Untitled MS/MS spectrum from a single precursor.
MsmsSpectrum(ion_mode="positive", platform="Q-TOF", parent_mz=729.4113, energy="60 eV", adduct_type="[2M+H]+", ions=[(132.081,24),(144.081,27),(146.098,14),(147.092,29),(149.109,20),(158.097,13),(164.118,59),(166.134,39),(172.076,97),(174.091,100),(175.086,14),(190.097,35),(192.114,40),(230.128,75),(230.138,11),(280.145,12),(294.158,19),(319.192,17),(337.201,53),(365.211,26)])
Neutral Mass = 364.2012
Precursor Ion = C40H49N12O2+
Formula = C20H24N6O
Groups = amide, benzene ring, piperidine, pyrazole
Smiles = Cc1cccc(-n2nnc(C(=O)N3CCCC(c4cc(C)n[nH]4)C3)c2C)c1
